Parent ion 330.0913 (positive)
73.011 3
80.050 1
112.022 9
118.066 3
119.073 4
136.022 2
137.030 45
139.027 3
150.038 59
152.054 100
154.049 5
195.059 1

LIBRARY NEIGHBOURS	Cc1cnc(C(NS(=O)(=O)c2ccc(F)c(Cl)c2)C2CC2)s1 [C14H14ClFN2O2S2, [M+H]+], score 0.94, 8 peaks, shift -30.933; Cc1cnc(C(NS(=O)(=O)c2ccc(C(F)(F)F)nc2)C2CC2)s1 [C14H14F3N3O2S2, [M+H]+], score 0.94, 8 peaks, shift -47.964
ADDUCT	[M+H]+
CANDIDATE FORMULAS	C16H15N3O3S (+1.9 ppm), C12H21ClFNO4S (-7.2 ppm), C8H14ClF2N7O3 (+7.8 ppm); 70 CHNOPSFCl formulas within 10 ppm
FORMULA	C16H15N3O3S
FRAGMENTS	152.054 C8H10NS+; 150.038 C8H8NS+; 137.030 C7H7NS+; 112.022 C5H6NS+
RDBE	11
SMILES	Cc1cnc(C(NC(=O)c2cc(-c3ccco3)on2)C2CC2)s1
NAME	N-[cyclopropyl(5-methyl-1,3-thiazol-2-yl)methyl]-5-(furan-2-yl)-1,2-oxazole-3-carboxamide
INSTRUMENT	Bruker timsTOF Pro 2
COLLISION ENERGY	40 eV
CCS	178.6
